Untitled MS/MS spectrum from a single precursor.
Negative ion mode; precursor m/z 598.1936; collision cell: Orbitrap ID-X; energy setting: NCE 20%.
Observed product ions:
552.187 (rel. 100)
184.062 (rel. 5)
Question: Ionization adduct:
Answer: [M+HCOO]-
Question: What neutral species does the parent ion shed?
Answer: CH2O2 (formic acid from the adduct) to 552.187
Question: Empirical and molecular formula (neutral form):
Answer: C26H23F4N9O
Question: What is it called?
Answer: Itacitinib
Question: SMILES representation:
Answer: N#CCC1(n2cc(-c3ncnc4[nH]ccc34)cn2)CN(C2CCN(C(=O)c3ccnc(C(F)(F)F)c3F)CC2)C1
